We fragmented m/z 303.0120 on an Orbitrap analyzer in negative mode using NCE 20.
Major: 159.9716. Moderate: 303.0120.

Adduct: [M-H]-
Neutral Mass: 304.0204
Formula: C12H14Cl2N2OS
Groups: aniline nitrogen, benzene ring, aryl chloride
Smiles: S=C(NCC1CCCO1)Nc1ccc(Cl)c(Cl)c1
